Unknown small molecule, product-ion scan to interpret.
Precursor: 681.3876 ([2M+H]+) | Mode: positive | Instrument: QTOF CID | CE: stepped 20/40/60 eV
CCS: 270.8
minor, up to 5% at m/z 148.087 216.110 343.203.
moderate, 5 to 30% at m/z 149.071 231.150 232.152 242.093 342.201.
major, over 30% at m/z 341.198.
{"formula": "C19H24N4O2", "smiles": "O=C(NC1CCCCC1)c1ccc(NCc2noc(C3CC3)n2)cc1"}
